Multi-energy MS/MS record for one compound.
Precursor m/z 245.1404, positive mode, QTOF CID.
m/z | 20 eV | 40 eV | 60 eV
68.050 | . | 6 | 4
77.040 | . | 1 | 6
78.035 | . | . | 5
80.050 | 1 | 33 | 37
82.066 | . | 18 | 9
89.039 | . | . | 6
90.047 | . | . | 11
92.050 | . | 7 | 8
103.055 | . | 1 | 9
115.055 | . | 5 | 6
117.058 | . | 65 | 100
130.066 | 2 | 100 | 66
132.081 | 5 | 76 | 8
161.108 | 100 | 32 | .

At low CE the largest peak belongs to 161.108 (C10H13N2+); by high CE, 117.058 (C8H7N+) is largest.
Precursor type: [M+H]+. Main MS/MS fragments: 161.108 C10H13N2+, 132.081 C9H10N+, 130.066 C9H8N+, 117.058 C8H7N+, 90.047 C7H6+, 82.066 C5H8N+, 80.050 C5H6N+. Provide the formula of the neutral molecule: C13H16N4O. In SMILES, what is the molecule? Cc1noc(CN2CCCC2c2cccnc2)n1.
